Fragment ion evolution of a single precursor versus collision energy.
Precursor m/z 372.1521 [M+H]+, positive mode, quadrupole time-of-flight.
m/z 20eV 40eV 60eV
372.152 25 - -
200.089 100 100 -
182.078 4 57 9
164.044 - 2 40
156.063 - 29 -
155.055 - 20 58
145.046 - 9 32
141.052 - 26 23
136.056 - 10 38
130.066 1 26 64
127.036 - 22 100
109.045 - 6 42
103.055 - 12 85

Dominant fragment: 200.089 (C10H12F2NO+) at low energy, 127.036 (C7H5F2+) at high energy.
fragments	200.089 C10H12F2NO+; 182.078 C10H10F2N+; 156.063 C8H8F2N+; 155.055 C8H7F2N+; 145.046 C7H7F2O+; 141.052 C8H7F2+; 136.056 C8H7FN+; 127.036 C7H5F2+
formula	C20H19F2N3O2
smiles	c1(C(C)NC(=O)N2CCOC(c3ccc(F)c(F)c3)C2)cccc(C#N)c1
